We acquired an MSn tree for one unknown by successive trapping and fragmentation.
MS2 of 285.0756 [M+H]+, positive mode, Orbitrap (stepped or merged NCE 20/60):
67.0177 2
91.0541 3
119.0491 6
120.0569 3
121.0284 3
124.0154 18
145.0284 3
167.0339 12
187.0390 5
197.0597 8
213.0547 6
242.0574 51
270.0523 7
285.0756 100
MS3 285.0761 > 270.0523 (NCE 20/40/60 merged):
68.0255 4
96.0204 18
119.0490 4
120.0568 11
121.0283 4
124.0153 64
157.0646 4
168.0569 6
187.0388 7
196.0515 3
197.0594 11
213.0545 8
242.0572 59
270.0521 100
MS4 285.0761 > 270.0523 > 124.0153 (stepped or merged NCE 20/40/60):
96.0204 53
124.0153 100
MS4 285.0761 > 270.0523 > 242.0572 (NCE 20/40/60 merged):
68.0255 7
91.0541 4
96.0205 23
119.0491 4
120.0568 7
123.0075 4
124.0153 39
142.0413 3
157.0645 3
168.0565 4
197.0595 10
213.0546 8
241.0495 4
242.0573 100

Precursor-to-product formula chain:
C16H13O5+ -(CH3)-> C15H10O5+ -(CO)-> C14H10O4+
{"formula": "C16H12O5", "class": "Flavonoids / O-methylated flavonoids", "np_class": "Shikimates and Phenylpropanoids; Flavonoids", "name": "Genkwanin", "smiles": "c1(O)ccc(-c2cc(=O)c3c(O)cc(OC)cc3o2)cc1"}
